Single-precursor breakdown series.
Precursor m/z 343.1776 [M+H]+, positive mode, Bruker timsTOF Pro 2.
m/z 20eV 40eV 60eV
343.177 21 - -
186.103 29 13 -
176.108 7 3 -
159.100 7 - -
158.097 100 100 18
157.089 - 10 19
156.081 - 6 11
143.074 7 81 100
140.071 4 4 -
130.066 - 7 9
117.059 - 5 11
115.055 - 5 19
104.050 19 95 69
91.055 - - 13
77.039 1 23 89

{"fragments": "186.103 C11H12N3+, 77.039 C6H5+", "formula": "C18H22N4O3", "smiles": "CC(C)(NC(=O)C1CCC(C(=O)O)C1)c1cn(-c2ccccc2)nn1", "name": "rac-(1R,3S)-3-{[2-(1-phenyl-1H-1,2,3-triazol-4-yl)propan-2-yl]carbamoyl}cyclopentane-1-carboxylic acid"}
